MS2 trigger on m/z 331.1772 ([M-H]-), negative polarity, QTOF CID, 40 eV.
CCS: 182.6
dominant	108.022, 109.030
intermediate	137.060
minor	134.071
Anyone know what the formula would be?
C17H24N4O3
Label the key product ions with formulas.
137.060 C8H9O2-, 109.030 C6H5O2-, 108.022 C4H2N3O-
Compound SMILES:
CCOc1ccccc1OCCN1CC(OC)C(c2c[nH]nn2)C1
Assigned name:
4-[(3S,4S)-1-[2-(2-ethoxyphenoxy)ethyl]-4-methoxypyrrolidin-3-yl]-1H-1,2,3-triazole
